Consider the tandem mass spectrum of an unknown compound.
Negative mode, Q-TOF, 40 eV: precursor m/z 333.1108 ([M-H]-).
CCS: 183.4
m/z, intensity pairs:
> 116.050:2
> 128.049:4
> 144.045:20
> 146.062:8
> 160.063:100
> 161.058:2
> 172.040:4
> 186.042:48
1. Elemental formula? C17H14N6O2
2. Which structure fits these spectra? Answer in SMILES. O=C1CC(C(=O)Nc2nnc(-c3ccccn3)[nH]2)c2ccccc2N1
3. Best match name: 2-oxo-N-[5-(pyridin-2-yl)-4H-1,2,4-triazol-3-yl]-1,2,3,4-tetrahydroquinoline-4-carboxamide
